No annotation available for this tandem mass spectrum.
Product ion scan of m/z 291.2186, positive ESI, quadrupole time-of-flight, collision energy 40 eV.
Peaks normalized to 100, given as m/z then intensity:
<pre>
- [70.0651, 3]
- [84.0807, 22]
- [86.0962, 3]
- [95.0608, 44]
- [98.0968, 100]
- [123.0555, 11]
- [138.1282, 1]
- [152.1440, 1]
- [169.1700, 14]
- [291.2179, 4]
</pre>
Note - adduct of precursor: [M+H]+
Elemental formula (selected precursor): C16H27N4O+
Main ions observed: 98.0968 C6H12N+; 95.0608 C5H7N2+; 84.0807 C5H10N+
m/z 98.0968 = C6H12N+
Give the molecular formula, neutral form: C16H26N4O
List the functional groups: amide, tertiary amine, piperidine, pyrrolidine, pyrazole
Give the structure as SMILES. Cn1cc(CC(=O)N2CCC(CN3CCCCC3)C2)cn1
